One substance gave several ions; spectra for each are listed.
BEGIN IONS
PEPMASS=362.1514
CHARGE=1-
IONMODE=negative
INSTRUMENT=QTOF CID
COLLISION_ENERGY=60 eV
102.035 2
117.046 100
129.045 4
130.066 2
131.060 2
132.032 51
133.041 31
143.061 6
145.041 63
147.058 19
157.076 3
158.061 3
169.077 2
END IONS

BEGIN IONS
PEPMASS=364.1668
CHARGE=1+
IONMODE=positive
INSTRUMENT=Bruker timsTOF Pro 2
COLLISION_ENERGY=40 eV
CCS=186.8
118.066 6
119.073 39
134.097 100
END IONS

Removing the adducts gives 363.1587 from 362.1514 as [M-H]-; 363.1595 from 364.1668 as [M+H]+.
Molecular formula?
C21H21N3O3
Fragment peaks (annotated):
from the [M-H]- precursor, 147.058 C8H7N2O-, 145.041 C8H5N2O-, 133.041 C7H5N2O-, 132.032 C7H4N2O-, 117.046 C7H5N2-
Translate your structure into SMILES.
CCc1ccccc1N1CC(C(=O)N2CC(=O)Nc3ccccc32)CC1=O
